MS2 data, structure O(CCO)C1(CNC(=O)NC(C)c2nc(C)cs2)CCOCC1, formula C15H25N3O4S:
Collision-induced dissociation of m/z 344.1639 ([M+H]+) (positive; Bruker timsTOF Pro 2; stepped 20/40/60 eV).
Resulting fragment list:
73.011|3  97.065|3(C6H9O+)  114.092|4(C6H12NO+)  126.038|100(C6H8NS+)  143.065|22(C6H11N2S+)  169.044|16(C7H9N2OS+)  176.129|3(C8H18NO3+)  282.127|32(C13H20N3O2S+)  344.165|7(C15H26N3O4S+)
CCS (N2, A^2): 181.3
